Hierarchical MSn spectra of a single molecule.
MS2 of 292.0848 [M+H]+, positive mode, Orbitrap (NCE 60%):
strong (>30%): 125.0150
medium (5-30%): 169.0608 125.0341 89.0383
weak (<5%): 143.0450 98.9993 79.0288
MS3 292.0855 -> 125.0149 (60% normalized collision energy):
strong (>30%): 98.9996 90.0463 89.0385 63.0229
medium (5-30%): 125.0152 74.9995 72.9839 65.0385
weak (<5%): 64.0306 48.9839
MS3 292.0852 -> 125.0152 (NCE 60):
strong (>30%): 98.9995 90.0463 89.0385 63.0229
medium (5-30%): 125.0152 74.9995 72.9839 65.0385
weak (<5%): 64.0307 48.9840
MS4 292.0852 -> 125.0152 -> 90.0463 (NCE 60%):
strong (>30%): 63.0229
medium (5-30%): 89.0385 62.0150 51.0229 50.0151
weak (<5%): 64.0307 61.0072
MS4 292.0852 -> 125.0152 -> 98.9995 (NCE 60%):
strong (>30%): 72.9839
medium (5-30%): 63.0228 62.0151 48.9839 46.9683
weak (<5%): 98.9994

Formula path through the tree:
C14H15ClN3O2+ -(C7H9N3O2)-> C7H6Cl+ -(Cl)-> C7H6+
C14H15ClN3O2+ -(C7H9N3O2)-> C7H6Cl+ -(C2H2)-> C5H4Cl+
formula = C14H14ClN3O2
name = N-[(4-chlorophenyl)methyl]-5H,6H,8H-imidazo[2,1-c][1,4]oxazine-2-carboxamide
smiles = O=C(NCc1ccc(Cl)cc1)c1cn2c(n1)COCC2
